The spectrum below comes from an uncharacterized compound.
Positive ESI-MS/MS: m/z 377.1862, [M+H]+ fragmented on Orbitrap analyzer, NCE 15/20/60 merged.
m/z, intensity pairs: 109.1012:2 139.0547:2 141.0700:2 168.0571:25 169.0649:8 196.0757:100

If [M+H]+ is correct, the neutral compound is 377.1862 - 1.0073 = 376.1789 Da.
Mass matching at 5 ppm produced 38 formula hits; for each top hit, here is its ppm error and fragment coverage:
C23H24N2O3 +0.6 ppm, 100%
C16H24N8OS -1.2 ppm, 100%
C20H25FN2O4 -2.4 ppm, 100%
Candidate C23H24N2O3 preferred (+0.6 ppm, RDBE 13); candidates such as C16H24N8OS achieve the same coverage only with more heteroatom kinds.
Fragments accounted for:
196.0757 C13H10NO+, loss of C10H15NO2
169.0649 C12H9O+, loss of C11H16N2O2
168.0571 C12H8O+, loss of C11H17N2O2
Annotation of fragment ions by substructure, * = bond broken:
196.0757 *CNc1ccc2c(c1)oc1ccccc12
169.0649 *c1ccc2c(c1)oc1ccccc12
168.0571 *c1ccc2c(c1)oc1ccccc12
Our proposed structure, c1c(NCN2C(=O)C3CCC(C)(C2=O)C3(C)C)ccc2c1oc1ccccc12, matches the formula C23H24N2O3.
